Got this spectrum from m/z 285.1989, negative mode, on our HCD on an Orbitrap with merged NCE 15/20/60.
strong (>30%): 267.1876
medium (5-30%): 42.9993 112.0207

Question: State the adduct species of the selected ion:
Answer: [M-H]-
Question: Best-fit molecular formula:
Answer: C13H27BN2O4
Question: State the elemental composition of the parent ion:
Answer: C13H26BN2O4-
Question: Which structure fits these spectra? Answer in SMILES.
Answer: NC(CCCCB(O)O)(CCN1CCCCC1)C(=O)O
Question: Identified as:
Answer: Arginase inhibitor 1
